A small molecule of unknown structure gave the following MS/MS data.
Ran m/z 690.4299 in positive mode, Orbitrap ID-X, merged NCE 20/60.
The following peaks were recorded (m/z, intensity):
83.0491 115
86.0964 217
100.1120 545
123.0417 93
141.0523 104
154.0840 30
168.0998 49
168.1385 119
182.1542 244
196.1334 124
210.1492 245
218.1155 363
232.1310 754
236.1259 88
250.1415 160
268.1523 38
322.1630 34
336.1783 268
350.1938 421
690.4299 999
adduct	[M+Na]+
formula	C35H61N3O9
smiles	CCC(C)C1C(=O)OC(C(C)C)C(=O)N(C)C(C(C)C)C(=O)OC(C(C)C)C(=O)N(C)C(C(C)C)C(=O)OC(CC(C)C)C(=O)N1C
